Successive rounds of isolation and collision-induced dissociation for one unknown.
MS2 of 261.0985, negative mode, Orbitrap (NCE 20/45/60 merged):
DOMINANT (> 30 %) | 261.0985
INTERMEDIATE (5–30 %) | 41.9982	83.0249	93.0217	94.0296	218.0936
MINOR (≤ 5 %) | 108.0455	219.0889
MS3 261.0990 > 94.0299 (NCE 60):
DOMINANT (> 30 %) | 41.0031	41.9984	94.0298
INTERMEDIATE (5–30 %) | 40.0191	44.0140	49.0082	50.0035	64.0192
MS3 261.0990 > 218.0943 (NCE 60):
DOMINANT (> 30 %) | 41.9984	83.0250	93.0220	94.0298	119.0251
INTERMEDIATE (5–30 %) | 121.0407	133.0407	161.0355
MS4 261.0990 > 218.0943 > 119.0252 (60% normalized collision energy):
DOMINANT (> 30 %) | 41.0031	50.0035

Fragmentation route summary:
C12H13N4O3- -(C7H9N3O2)-> C5H4NO-
C12H13N4O3- -(CHNO)-> C11H12N3O2- -(C5H9NO)-> C6H3N2O-
ADDUCT	[M-H]-
FORMULA	C12H14N4O3
SMILES	O=C(c1ccc(=O)[nH]c1)N1CCN2C(=O)NCC2C1
